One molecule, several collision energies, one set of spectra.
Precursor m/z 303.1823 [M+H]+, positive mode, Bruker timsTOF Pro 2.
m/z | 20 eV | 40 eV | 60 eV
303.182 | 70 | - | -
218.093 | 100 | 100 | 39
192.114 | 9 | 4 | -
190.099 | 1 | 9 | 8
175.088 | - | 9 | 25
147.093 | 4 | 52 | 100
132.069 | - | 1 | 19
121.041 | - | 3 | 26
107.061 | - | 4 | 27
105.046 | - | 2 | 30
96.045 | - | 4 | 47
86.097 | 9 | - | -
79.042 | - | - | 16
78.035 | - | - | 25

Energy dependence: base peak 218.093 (C11H12N3O2+) at low CE -> 147.093 (C9H11N2+) at high CE.
1. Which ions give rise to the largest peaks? 218.093 C11H12N3O2+; 175.088 C10H11N2O+; 147.093 C9H11N2+; 132.069 C8H8N2+; 121.041 C6H5N2O+; 107.061 C6H7N2+; 105.046 C6H5N2+; 96.045 C5H6NO+
2. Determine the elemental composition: C16H22N4O2
3. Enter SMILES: CN(CC1CC1)C(=O)NC1CCCN(c2cccnc2)C1=O
4. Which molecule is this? 3-(cyclopropylmethyl)-3-methyl-1-[2-oxo-1-(pyridin-3-yl)piperidin-3-yl]urea
